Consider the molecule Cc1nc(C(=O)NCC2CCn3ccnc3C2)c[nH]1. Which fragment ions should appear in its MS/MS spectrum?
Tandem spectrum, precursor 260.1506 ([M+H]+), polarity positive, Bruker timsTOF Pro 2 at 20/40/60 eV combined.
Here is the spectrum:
260.152 999 C13H18N5O+
242.140 224 C13H16N5+
214.110 39 C11H12N5+
178.098 134 C9H12N3O+
152.119 278 C8H14N3+
135.092 331 C8H11N2+
121.077 127 C7H9N2+
120.068 62 C7H8N2+
119.061 78 C7H7N2+
109.040 314 C5H5N2O+
107.061 45 C6H7N2+
81.045 110 C4H5N2+
CCS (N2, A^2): 160.2
